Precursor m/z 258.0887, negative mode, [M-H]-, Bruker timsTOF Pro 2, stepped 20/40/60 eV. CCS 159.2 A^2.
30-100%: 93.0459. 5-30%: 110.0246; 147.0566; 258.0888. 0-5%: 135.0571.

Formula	C13H13N3O3
Precursor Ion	C13H12N3O3-
Fragments	147.0566 C8H7N2O-; 110.0246 C5H4NO2-; 93.0459 C5H5N2-
Smiles	c1cnccc1NC(=O)CCNC(=O)c1ccoc1
Name	3-[(furan-3-yl)formamido]-N-(pyridin-4-yl)propanamide
